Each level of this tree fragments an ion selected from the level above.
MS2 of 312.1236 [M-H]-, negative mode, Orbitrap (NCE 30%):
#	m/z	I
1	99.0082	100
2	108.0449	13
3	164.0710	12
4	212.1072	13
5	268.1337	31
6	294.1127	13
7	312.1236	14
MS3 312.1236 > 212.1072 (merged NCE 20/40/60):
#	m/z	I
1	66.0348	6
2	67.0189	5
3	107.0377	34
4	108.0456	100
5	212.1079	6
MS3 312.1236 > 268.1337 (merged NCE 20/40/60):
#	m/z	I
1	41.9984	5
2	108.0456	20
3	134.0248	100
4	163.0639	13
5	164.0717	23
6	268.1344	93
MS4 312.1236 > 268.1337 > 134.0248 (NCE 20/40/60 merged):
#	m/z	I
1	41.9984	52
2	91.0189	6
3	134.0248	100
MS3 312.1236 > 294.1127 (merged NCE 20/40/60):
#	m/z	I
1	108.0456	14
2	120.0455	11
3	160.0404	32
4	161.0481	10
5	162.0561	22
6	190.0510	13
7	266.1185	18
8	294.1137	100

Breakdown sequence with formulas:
C18H18NO4- -(C4H4O3)-> C14H14NO-
C18H18NO4- -(CO2)-> C17H18NO2- -(C10H14)-> C7H4NO2-
C18H18NO4- -(H2O)-> C18H16NO3-
FORMULA: C18H19NO4
SMILES: COc1cccc(NC(=O)C2C(C(=O)O)C3C=CC2C32CC2)c1
